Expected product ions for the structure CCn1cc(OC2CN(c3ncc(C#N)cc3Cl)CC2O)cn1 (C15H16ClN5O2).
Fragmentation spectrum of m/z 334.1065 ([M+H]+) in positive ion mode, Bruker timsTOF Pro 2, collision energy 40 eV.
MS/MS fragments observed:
Ion m/z  Intensity  Ion
85.0405  7  C3H5N2O+
113.0719  29  C5H9N2O+
136.9909  5  C6H2ClN2+
141.0454  7
142.0528  7
166.0175  49  C7H5ClN3+
168.0567  14
169.0639  12
177.0220  13  C9H6ClN2+
178.0177  38  C8H5ClN3+
194.0485  9  C9H9ClN3+
204.0328  100  C10H7ClN3+
CCS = 186.4
